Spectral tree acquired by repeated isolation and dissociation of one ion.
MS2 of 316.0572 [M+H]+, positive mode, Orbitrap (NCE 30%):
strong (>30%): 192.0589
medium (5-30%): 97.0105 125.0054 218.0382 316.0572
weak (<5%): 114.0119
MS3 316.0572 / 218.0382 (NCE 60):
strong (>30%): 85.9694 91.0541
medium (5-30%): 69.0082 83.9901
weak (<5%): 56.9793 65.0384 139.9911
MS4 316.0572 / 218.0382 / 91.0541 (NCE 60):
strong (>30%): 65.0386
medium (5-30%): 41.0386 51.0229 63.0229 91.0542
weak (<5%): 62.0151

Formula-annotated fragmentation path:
C15H14N3OS2+, minus C5H6S gives C10H8N3OS+, minus C3HN3OS gives C7H7+
Formula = C15H13N3OS2
Smiles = O=C(Cc1cccs1)Nc1nnc(Cc2ccccc2)s1
